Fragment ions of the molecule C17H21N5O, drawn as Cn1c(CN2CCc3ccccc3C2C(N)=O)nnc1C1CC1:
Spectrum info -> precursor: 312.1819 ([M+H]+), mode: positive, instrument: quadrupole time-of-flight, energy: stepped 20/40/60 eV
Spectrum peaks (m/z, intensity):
[
[132.081, 100] (C9H10N+)
[267.161, 50] (C16H19N4+)
[136.087, 23] (C7H10N3+)
[189.103, 18] (C11H13N2O+)
[312.181, 16] (C17H22N5O+)
[161.107, 5] (C10H13N2+)
[105.070, 5] (C8H9+)
[117.057, 4] (C8H7N+)
[68.049, 3]
[82.065, 2]
]
Collision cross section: 174.7
